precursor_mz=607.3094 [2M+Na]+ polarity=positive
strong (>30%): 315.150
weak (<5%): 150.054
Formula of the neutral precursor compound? C13H22F2N2O3. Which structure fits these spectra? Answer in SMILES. O=C(NCC1CCCCO1)C1COCCN1CC(F)F. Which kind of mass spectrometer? Bruker timsTOF Pro 2. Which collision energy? 60 eV. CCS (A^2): 236.9.
